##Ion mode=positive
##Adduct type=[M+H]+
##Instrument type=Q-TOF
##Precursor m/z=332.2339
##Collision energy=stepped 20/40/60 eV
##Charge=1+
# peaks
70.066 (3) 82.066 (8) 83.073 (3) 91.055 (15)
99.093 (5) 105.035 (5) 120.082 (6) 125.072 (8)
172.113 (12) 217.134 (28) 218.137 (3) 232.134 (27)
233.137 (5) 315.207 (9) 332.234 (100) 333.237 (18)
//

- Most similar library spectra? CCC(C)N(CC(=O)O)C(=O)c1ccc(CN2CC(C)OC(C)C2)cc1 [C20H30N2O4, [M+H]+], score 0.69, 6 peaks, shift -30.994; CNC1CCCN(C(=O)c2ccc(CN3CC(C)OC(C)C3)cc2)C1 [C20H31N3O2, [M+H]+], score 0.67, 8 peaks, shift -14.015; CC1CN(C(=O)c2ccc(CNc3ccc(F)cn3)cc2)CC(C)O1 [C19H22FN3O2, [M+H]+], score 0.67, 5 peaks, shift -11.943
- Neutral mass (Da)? 331.2260
- State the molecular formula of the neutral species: C19H29N3O2
- Assign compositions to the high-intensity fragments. 315.207 C19H27N2O2+, 232.134 C14H18NO2+, 217.134 C13H17N2O+, 172.113 C12H14N+, 125.072 C6H9N2O+, 120.082 C8H10N+, 91.055 C7H7+, 82.066 C5H8N+
- Report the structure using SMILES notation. CC1CN(Cc2ccc(C(=O)N3CCCC(N)C3)cc2)CC(C)O1
